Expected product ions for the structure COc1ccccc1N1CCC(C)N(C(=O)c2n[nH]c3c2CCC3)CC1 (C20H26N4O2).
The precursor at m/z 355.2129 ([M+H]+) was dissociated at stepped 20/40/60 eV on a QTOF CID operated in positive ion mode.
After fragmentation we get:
120.045 7
121.053 8
134.072 36
135.057 57
136.077 11
176.108 6
178.099 61
204.115 5
206.130 25
232.145 11
313.168 4
355.213 100
